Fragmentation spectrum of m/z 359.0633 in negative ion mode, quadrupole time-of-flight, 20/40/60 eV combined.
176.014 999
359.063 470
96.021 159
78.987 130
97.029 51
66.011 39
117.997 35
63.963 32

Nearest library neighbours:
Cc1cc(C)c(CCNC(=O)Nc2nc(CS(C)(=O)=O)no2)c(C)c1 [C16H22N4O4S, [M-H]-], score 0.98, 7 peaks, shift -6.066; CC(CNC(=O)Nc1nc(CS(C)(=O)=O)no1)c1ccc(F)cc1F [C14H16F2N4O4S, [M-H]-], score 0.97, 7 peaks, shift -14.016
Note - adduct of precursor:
[M-H]-
Which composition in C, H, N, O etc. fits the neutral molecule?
C13H14F2N4O4S
Which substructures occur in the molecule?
sulfone; urea; benzene ring; aryl fluoride
Structure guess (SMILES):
CS(=O)(=O)Cc1noc(NC(=O)NCCc2cc(F)ccc2F)n1
